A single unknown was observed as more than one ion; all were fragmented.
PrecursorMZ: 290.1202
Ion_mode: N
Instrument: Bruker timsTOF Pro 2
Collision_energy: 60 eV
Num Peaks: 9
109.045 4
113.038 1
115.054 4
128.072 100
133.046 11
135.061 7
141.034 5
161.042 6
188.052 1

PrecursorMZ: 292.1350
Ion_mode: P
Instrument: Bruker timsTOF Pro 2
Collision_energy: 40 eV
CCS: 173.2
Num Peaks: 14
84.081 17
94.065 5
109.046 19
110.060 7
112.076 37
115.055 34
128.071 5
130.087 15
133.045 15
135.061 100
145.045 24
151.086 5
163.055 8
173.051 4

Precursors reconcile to 291.1275 from 290.1202 as [M-H]-; 291.1277 from 292.1350 as [M+H]+.
Formula: C16H18FNO3
Fragments: from the [M-H]- precursor, 161.042 C10H6FO-; 141.034 C10H5O-; 135.061 C9H8F-; 133.046 C9H6F-; 128.072 C6H10NO2-
Smiles: O=C(O)C1CCN(C(=O)CC=Cc2cccc(F)c2)CC1
